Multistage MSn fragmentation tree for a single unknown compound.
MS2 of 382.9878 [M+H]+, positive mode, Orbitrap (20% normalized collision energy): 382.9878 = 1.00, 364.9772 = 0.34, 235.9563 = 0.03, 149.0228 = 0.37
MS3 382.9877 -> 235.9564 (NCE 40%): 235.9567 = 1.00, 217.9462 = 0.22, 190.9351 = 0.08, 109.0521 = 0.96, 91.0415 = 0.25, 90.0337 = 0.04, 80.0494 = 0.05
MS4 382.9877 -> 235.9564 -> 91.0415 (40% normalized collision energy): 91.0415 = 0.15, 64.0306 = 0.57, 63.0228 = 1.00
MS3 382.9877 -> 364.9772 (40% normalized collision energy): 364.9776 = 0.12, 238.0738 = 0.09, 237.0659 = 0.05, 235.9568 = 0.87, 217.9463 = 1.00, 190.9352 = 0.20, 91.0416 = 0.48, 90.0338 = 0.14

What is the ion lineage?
C14H12IN2O3+ -(H2O)-> C14H10IN2O2+
FORMULA: C14H11IN2O3
SMILES: Cc1nc(NC(=O)c2ccc3c(c2)OCO3)ccc1I
